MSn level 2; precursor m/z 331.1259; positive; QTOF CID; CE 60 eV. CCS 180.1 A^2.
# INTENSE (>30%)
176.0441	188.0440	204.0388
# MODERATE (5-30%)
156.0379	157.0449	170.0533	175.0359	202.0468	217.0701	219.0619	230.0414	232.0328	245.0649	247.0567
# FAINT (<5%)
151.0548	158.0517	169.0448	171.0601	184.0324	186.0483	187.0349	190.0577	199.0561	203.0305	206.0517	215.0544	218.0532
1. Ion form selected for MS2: [M+H]+
2. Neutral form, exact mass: 330.1180
3. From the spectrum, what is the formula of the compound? C18H16F2N2O2
4. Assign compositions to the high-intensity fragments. 247.0567 C14H9F2O2+, 232.0328 C13H6F2O2+, 219.0619 C13H9F2O+, 217.0701 C13H9F2N+, 204.0388 C12H6F2O+, 188.0440 C12H6F2+, 176.0441 C11H6F2+, 175.0359 C11H5F2+
5. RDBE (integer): 11
6. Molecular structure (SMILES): COc1ccc(-c2ccc(C(=O)N(C)CCC#N)c(F)c2)c(F)c1
